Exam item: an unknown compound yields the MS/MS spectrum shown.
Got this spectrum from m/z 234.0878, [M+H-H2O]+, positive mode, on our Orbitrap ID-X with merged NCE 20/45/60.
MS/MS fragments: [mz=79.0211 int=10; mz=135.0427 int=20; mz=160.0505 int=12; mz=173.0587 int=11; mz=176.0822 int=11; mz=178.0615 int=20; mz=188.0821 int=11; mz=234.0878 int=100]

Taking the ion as [M+H-H2O]+, the neutral mass is 234.0878 + 17.0033 = 251.0911 Da.
Considering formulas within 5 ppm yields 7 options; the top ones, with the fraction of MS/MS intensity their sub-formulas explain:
C11H13N3O4 +1.9 ppm, 90%
C8H14FN3O5 -2.6 ppm, 35%
C9H15F2N3OS +2.8 ppm, 21%
C9H18NO5P -4.7 ppm, 0%
The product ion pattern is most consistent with C11H13N3O4 (mass error +1.9 ppm, RDBE 7).
MS2 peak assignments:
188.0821 C10H10N3O+, loss of CH2O2
178.0615 C8H8N3O2+, loss of C3H4O
176.0822 C9H10N3O+, loss of C2H2O2
160.0505 C8H6N3O+, loss of C3H6O2 (methyl acetate or propionic acid)
135.0427 C6H5N3O+, loss of C5H7O2
The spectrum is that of beta-lactamase-IN-1, C11H13N3O4, SMILES COc1ccc2ncc(=O)n(C(CO)CO)c2n1.
